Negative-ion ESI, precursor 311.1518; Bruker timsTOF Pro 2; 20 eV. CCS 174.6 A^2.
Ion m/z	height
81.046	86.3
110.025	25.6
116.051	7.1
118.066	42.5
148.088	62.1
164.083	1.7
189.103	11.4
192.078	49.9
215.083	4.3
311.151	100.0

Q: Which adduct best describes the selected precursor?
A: [M-H]-
Q: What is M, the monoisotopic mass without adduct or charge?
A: 312.1586
Q: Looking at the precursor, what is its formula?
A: C17H19N4O2-
Q: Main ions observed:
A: 192.078 C9H10N3O2-, 148.088 C8H10N3-, 118.066 C8H8N-, 110.025 C5H4NO2-, 81.046 C4H5N2-
Q: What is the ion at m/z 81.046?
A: C4H5N2-
Q: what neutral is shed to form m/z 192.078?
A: C8H9N
Q: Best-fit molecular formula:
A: C17H20N4O2
Q: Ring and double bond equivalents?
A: 10
Q: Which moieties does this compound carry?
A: amide; benzene ring; imidazole
Q: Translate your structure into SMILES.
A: c12ccccc1CCN2C(=O)C(C)NC(=O)Cn1ccnc1C
Q: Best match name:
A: N-[1-(2,3-dihydro-1H-indol-1-yl)-1-oxopropan-2-yl]-2-(2-methyl-1H-imidazol-1-yl)acetamide
